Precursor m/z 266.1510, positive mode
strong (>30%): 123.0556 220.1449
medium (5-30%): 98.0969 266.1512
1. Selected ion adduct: [M+H]+
2. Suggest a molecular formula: C13H19N3O3
3. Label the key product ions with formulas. 220.1449 C12H18N3O+; 123.0556 C6H7N2O+; 98.0969 C6H12N+
4. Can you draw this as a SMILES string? O=C(O)C1C(C)CCCN1C(=O)c1cc(C)n(C)n1
5. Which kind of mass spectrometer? Bruker timsTOF Pro 2
6. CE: 20/40/60 eV combined
